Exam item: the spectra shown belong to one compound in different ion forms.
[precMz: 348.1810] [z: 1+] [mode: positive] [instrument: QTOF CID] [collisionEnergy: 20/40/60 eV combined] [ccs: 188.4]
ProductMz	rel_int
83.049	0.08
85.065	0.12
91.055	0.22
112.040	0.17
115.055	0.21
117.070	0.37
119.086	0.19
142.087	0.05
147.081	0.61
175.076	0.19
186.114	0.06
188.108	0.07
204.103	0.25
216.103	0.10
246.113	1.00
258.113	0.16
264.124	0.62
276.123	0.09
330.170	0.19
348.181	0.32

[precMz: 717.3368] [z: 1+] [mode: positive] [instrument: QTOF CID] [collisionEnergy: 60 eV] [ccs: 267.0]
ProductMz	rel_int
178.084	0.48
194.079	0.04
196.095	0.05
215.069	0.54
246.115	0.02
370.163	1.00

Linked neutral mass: 347.1737 from 348.1810 as [M+H]+, 347.1738 from 717.3368 as [2M+Na]+
Q: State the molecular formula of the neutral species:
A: C19H25NO5
Q: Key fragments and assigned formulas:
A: from the [2M+Na]+ precursor, 370.163 C19H25NNaO5+, 196.095 C8H15NNaO3+, 194.079 C8H13NNaO3+, 178.084 C8H13NNaO2+
Q: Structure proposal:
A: O=C(O)CCN(C(=O)COc1ccc2c(c1)CCC2)C1CCOCC1
